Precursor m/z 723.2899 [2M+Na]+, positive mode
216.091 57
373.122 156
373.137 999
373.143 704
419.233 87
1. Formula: C18H18N6O2
2. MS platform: Bruker timsTOF Pro 2
3. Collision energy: 20 eV
4. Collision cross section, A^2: 258.7
